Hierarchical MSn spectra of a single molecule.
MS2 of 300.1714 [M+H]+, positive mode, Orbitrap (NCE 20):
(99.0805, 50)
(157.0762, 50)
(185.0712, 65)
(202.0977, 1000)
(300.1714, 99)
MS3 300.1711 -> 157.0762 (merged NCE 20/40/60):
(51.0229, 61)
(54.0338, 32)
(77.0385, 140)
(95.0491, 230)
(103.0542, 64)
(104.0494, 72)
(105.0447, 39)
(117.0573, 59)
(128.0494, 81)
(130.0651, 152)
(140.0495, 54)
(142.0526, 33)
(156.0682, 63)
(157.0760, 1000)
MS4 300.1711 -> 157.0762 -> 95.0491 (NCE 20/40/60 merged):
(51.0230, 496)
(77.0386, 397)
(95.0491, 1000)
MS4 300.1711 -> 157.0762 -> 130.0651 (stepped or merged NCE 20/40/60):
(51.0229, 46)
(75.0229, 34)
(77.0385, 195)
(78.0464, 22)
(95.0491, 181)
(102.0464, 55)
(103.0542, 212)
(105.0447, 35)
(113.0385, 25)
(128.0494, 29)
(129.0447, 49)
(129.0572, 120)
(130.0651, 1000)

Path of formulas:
C17H22N3O2+ -(C7H13NO2)-> C10H9N2+ -(CHN)-> C9H8N+
- Top-ranked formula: C17H21N3O2
- Structure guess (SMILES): C1(C)(NC(=O)Cc2cnn(-c3ccccc3)c2)CCOCC1
